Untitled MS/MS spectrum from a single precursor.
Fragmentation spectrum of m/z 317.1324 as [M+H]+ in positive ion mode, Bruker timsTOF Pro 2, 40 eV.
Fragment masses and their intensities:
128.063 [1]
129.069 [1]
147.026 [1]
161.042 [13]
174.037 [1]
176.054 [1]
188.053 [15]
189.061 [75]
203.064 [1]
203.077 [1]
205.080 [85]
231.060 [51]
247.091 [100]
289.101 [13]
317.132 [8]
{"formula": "C17H20N2O2S", "smiles": "c1cc(CNC(=O)CC2(O)CCC2)ccc1-c1scnc1C", "name": "2-(1-hydroxycyclobutyl)-N-{[4-(4-methyl-1,3-thiazol-5-yl)phenyl]methyl}acetamide"}
